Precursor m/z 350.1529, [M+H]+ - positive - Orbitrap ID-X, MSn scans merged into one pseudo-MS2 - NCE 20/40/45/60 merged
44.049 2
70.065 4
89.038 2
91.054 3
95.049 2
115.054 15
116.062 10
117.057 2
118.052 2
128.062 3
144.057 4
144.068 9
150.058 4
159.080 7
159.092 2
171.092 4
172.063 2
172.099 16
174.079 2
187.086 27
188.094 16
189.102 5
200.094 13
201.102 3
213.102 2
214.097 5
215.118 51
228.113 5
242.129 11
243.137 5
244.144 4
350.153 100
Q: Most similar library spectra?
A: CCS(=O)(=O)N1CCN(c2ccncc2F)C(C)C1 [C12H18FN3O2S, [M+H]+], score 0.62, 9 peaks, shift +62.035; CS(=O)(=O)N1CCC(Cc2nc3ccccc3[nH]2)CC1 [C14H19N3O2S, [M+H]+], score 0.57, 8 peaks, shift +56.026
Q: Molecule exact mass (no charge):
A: 349.1460
Q: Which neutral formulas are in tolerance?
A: C15H25F2N3S2 (-0.5 ppm), C17H23N3O3S (-1.1 ppm), C15H17F2N7O (-1.8 ppm), C25H19NO (-3.0 ppm), C17H21ClFN5 (-3.8 ppm); 31 CHNOPSFCl formulas within 5 ppm
Q: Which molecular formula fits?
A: C17H23N3O3S
Q: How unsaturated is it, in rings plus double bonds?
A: 8
Q: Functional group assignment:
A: methoxy; sulfonamide; benzene ring; pyrazole
Q: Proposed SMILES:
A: CCCS(=O)(=O)N1CCCn2nc(-c3cccc(OC)c3)cc2C1
Q: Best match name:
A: 2-(3-METHOXYPHENYL)-5-(PROPANE-1-SULFONYL)-4H,5H,6H,7H,8H-PYRAZOLO[1,5-A][1,4]DIAZEPINE
